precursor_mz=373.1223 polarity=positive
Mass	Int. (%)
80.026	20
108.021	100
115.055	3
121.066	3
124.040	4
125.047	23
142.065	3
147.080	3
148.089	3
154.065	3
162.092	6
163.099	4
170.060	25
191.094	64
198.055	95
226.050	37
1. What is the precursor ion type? [M+H]+
2. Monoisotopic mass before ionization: 372.1144
3. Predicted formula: C19H20N2O4S
4. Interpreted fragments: 226.050 C13H8NO3+, 198.055 C12H8NO2+, 191.094 C11H13NO2+, 170.060 C11H8NO+, 108.021 C6H4O2+
5. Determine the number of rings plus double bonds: 11
6. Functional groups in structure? amide, nitrile, benzene ring, furan
7. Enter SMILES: CS(=O)C1(CNC(=O)c2ccc(COc3ccccc3C#N)o2)CCC1
8. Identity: 5-[(2-cyanophenoxy)methyl]-N-[(1-methanesulfinylcyclobutyl)methyl]furan-2-carboxamide
9. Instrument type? Bruker timsTOF Pro 2
10. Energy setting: 40 eV
11. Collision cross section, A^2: 182.8
